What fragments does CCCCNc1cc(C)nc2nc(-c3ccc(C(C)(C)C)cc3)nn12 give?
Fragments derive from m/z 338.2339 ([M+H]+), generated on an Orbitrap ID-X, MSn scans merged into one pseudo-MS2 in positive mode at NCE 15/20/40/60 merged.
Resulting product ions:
>30% at m/z 322.202 338.234.
5-30% at m/z 67.029 226.109 241.145 266.140 282.171 323.210.
